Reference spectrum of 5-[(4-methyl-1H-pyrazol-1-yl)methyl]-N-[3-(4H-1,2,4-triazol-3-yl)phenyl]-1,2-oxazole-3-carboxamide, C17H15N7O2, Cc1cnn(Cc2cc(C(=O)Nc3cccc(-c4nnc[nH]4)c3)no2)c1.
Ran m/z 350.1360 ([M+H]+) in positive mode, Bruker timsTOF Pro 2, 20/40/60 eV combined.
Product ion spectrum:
Short [up to 5%]	105.045, 145.040 [C8H5N2O+], 160.050 [C8H6N3O+], 268.084 [C13H10N5O2+]
Medium [5 to 30%]	83.060 [C4H7N2+], 90.034 [C6H4N+], 117.045, 132.056 [C7H6N3+], 144.056 [C8H6N3+], 159.067 [C8H7N4+], 240.088 [C12H10N5O+], 350.136 [C17H16N7O2+]
Tall [over 30%]	95.061 [C5H7N2+], 164.082 [C8H10N3O+], 187.062 [C9H7N4O+]
CCS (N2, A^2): 179.0
